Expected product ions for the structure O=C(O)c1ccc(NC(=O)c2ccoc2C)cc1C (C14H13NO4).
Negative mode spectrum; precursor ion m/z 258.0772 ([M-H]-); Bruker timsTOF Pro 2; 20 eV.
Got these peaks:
81.0343:5 106.0666:8 132.0450:3 150.0558:18 176.0356:5 186.0929:7 214.0874:72 258.0774:100
